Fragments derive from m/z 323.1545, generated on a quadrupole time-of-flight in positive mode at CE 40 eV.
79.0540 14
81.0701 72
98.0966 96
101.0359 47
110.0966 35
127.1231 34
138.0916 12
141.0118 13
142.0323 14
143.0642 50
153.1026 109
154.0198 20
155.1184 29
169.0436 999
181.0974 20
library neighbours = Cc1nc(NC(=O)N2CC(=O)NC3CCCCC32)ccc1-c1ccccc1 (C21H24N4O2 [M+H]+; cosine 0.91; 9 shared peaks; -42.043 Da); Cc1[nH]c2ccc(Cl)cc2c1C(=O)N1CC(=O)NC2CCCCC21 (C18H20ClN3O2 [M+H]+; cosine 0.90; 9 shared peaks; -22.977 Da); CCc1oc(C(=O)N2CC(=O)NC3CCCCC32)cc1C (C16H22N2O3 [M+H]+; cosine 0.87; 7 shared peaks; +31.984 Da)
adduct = [M+H]+
candidate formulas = C15H22N4O2S (+2.7 ppm), C12H21ClF2N6 (-3.7 ppm), C14H24ClF5 (-4.5 ppm), C17H23ClN2O2 (+7.5 ppm); 39 CHNOPSFCl formulas within 10 ppm
formula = C15H22N4O2S
fragments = 169.0436 C7H9N2OS+, 153.1026 C8H13N2O+, 98.0966 C6H12N+
smiles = CCc1nc(NC(=O)N2CC(=O)NC3CCCCC32)sc1C
